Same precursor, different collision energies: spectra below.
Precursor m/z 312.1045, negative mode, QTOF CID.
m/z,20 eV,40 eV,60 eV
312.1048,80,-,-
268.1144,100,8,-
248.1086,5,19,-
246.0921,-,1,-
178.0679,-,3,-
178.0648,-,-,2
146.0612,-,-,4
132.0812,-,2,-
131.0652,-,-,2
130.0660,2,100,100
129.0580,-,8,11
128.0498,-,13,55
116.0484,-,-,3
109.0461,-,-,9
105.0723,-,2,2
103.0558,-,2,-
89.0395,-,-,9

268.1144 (C17H15FNO-) is most intense at low collision energy but is overtaken by 130.0660 (C9H8N-) at high collision energy.
Precursor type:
[M-H]-
Fragment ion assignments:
268.1144 C17H15FNO-; 248.1086 C17H14NO-; 130.0660 C9H8N-; 129.0580 C9H7N-; 128.0498 C9H6N-
Which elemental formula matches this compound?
C18H16FNO3
Give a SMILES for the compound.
O=C(O)c1ccc2c(c1)CCN(C(=O)c1ccc(CF)cc1)C2
Identity:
2-[4-(fluoromethyl)benzoyl]-1,2,3,4-tetrahydroisoquinoline-6-carboxylic acid
